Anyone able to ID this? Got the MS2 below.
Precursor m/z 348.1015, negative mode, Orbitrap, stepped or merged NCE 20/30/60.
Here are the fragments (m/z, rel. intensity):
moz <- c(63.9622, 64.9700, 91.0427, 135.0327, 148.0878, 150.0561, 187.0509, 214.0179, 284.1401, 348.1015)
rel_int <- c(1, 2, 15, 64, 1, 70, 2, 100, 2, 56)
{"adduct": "[M-H]-", "neutral_mass": "349.1096", "fragments": "214.0179 C8H8NO4S-, 91.0427 C6H5N-", "formula": "C16H19N3O4S", "rdbe": "9", "groups": "ester, methoxy, sulfonamide, benzene ring, pyrazole", "smiles": "c1cc(S(=O)(=O)NCc2cnn3c2CCCC3)ccc1C(=O)OC"}
